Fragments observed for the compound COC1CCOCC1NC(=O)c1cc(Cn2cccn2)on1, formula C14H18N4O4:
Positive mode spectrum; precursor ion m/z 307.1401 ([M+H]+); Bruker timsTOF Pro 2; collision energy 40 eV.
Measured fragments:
68.0486:139[C4H6N+] 69.0444:187[C3H5N2+] 78.0334:97[C5H4N+] 81.0444:920[C4H5N2+] 83.0488:948[C5H7O+] 96.0444:190[C5H6NO+] 121.0768:83 132.0552:285[C7H6N3+] 148.0510:463[C7H6N3O+] 149.0709:89[C8H9N2O+] 150.0667:999[C7H8N3O+] 176.0454:412[C8H6N3O2+]
